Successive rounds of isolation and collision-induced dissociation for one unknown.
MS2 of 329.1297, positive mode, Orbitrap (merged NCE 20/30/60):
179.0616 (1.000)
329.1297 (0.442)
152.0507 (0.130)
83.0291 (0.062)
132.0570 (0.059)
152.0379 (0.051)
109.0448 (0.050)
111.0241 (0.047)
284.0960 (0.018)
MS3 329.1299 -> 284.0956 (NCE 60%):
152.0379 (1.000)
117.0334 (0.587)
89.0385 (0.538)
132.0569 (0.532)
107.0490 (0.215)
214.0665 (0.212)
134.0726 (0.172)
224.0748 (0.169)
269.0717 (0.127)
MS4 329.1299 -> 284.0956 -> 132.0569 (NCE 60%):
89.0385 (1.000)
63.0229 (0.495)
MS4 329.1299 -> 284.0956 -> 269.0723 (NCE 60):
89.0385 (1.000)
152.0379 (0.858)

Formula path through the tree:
C18H18FN2O3+ -(C2H5O)-> C16H13FN2O2+ -(C7H5FN2O)-> C9H8O+
C18H18FN2O3+ -(C2H5O)-> C16H13FN2O2+ -(CH3)-> C15H10FN2O2+
adduct	[M+H]+
formula	C18H17FN2O3
smiles	COc1ccc(C2CN(c3nc4ccc(F)cc4o3)CCO2)cc1
